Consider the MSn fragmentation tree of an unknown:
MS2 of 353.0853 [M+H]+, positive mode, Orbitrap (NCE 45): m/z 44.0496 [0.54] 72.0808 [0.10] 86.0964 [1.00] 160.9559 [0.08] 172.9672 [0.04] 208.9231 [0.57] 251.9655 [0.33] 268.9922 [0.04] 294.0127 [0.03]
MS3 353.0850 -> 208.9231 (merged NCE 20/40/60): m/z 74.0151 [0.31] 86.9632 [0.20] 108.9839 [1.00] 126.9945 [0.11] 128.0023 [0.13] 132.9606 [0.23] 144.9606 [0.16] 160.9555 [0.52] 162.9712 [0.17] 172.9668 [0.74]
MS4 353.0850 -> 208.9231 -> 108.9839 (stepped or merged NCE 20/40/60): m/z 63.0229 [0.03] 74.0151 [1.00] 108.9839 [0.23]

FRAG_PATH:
C14H23Cl2N2O2S+ -(C8H20N2)-> C6H3Cl2O2S+ -(ClHO2S)-> C6H2Cl+
formula	C14H22Cl2N2O2S
smiles	CC(C)NCCN(C(C)C)S(=O)(=O)c1ccc(Cl)cc1Cl
